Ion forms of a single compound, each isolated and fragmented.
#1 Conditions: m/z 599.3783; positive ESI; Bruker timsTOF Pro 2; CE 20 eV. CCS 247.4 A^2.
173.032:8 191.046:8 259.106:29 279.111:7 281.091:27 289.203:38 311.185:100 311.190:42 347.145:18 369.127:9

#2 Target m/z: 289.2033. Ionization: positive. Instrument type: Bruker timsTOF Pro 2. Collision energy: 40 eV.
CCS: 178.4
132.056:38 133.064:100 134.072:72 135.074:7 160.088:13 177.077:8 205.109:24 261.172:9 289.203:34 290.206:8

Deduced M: 288.1945 from 599.3783 as [2M+Na]+, 288.1960 from 289.2033 as [M+H]+.
FORMULA: C16H24N4O
FRAGMENTS: from the [2M+Na]+ precursor, 311.185 C16H24N4NaO+
SMILES: CCC(CC)CN(CC)C(=O)c1ccc2ncn(C)c2n1
